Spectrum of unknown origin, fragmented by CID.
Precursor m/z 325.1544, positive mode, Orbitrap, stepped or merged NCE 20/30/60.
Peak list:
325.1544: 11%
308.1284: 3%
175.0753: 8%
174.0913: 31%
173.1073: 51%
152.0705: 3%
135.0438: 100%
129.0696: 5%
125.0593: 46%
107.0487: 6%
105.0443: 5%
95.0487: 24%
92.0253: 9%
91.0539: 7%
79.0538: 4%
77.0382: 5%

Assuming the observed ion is [M+H]+, M is 325.1544 - 1.0073 = 324.1471 Da.
21 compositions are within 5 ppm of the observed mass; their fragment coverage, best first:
C19H20N2O3 -0.8 ppm, 100%
C16H21FN2O4 -4.4 ppm, 100%
C13H21N6O2P +2.4 ppm, 99%
C12H17FN8O2 +3.9 ppm, 99%
Coverage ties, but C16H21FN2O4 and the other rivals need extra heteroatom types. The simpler C19H20N2O3 is right (-0.8 ppm; RDBE 11).
Observed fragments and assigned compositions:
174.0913 C11H12NO+, loss of C8H9NO2
173.1073 C11H13N2+, loss of C8H8O3
135.0438 C8H7O2+, loss of C11H14N2O; methylenedioxybenzyl or methoxybenzoyl
95.0487 C6H7O+, loss of C13H14N2O2
92.0253 C6H4O+, loss of C13H17N2O2
Answer: C19H20N2O3, C(=O)(NC1CCC(=O)NC1c1ccccc1)c1cccc(OC)c1
